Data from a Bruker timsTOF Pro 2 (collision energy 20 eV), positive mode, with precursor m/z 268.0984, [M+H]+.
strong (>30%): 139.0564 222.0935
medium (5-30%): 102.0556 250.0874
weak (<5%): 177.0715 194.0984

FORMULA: C13H14FNO4
GROUPS: carboxylic acid, amide, methoxy, benzene ring, aryl fluoride
SMILES: COc1ccc(CC(=O)NC2(C(=O)O)CC2)cc1F
